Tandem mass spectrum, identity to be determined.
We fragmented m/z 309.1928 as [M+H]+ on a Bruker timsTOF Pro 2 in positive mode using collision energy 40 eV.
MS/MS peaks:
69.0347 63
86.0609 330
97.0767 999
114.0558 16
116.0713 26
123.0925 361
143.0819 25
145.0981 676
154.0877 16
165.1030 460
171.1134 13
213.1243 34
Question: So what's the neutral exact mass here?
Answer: 308.1848
Question: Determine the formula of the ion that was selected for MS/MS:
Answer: C15H25N4O3+
Question: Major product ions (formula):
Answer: 165.1030 C9H13N2O+, 145.0981 C6H13N2O2+, 97.0767 C5H9N2+
Question: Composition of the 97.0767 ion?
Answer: C5H9N2+
Question: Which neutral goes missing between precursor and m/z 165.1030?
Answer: C6H12N2O2
Question: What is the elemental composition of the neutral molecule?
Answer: C15H24N4O3
Question: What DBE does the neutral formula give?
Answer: 6
Question: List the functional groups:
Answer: amide; morpholine; pyrazole
Question: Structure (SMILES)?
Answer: CNC(=O)C1CN(C(=O)CC(C)n2nc(C)cc2C)CCO1
